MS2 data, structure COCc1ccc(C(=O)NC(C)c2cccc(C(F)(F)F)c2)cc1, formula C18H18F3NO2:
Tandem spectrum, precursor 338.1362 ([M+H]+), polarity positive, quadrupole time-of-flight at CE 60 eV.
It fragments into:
DOMINANT (30-100%): [133.045, 153.052]
INTERMEDIATE (5-30%): [89.039 [C7H5+], 91.054 [C7H7+], 106.066 [C7H8N+], 127.036, 149.060 [C9H9O2+]]
MINOR (0-5%): [104.063 [C8H8+]]
CCS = 182.8
